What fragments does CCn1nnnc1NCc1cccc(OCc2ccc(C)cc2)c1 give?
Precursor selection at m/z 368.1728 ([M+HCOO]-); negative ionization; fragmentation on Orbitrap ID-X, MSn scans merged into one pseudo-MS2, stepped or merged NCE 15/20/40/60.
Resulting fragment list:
42.010 : 100%; 44.998 : 62%; 69.046 : 5%; 107.050 : 2%; 175.088 : 9%; 218.104 : 7%; 294.136 : 3%; 322.167 : 87%.
